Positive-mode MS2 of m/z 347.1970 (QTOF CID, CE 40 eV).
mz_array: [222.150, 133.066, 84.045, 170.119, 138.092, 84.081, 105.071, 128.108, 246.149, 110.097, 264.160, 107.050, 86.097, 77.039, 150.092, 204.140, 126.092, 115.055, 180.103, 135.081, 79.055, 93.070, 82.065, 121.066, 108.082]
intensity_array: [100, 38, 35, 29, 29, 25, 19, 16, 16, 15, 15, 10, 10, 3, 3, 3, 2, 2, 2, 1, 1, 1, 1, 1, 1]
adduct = [M+H]+
formula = C19H26N2O4
smiles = CC1(C)CN(C(=O)CC2CCC(=O)N2)CC(COc2ccccc2)O1
